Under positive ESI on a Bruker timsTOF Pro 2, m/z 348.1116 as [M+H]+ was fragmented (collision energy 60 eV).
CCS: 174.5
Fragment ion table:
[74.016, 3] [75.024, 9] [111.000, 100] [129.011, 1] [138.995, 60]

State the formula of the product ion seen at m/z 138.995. C7H4ClO+
Give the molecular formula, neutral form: C17H18ClN3O3
Note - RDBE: 10
Functional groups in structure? amide; benzene ring; aryl chloride
In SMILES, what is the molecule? O=C(Cc1ccon1)N1CCCN(C(=O)c2ccc(Cl)cc2)CC1
